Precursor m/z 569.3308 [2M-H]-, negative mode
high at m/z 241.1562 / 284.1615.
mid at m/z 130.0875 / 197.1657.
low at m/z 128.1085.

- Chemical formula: C13H23N3O4
- Top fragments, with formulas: 284.1615 C13H22N3O4-; 241.1562 C12H21N2O3-; 197.1657 C11H21N2O-; 130.0875 C6H12NO2-
- SMILES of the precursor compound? CC(C)CC(NC(=O)C1CCCN(C(N)=O)C1)C(=O)O
- MS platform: Bruker timsTOF Pro 2
- Collision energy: 20/40/60 eV combined
- Collision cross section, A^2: 236.5
